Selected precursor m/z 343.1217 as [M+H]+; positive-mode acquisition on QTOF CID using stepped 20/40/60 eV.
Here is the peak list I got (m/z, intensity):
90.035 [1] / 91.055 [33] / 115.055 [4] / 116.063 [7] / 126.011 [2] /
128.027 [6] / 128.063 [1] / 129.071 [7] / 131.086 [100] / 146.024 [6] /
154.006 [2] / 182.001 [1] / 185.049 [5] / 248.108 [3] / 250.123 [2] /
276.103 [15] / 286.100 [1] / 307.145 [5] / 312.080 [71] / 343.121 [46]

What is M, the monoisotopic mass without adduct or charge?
342.1135
Can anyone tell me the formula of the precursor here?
C19H20ClN2O2+
Are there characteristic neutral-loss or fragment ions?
91.055 = benzyl/tropylium
What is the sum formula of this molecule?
C19H19ClN2O2
Ring/double-bond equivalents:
11
Structure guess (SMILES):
CNC(=O)c1ccc(Cl)c(NC(=O)C2CCCc3ccccc32)c1
